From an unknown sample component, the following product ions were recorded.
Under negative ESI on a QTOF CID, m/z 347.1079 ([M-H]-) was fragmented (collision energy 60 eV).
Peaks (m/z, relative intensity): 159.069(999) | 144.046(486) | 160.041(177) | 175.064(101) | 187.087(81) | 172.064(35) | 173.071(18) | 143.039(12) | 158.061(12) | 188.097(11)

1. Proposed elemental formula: C17H20N2O4S
2. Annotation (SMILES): Cc1occc1CN(C)S(=O)(=O)c1ccc2c(c1)C(C)(C)C(=O)N2
